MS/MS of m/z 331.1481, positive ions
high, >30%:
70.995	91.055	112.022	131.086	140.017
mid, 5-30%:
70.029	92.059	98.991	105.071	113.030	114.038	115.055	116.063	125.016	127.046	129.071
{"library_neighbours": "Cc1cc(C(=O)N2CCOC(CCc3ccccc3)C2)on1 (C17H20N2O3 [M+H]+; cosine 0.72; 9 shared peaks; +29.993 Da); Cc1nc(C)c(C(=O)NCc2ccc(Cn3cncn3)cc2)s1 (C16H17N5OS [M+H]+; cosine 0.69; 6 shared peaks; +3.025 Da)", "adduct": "[M+H]+", "formula": "C18H22N2O2S", "precursor_ion": "C18H23N2O2S+", "diagnostic_ions": "91.055 = benzyl/tropylium", "smiles": "Cc1nc(C)c(C(=O)N2CCOC(CCc3ccccc3)C2)s1", "instrument": "Bruker timsTOF Pro 2", "collision_energy": "60 eV", "ccs": "173.5"}
